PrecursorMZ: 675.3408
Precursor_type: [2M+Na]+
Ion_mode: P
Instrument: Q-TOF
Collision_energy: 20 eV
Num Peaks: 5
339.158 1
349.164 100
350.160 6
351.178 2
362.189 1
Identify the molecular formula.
C18H22N4O2
Which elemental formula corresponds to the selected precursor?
C36H44N8NaO4+
Major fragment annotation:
349.164 C18H22N4NaO2+
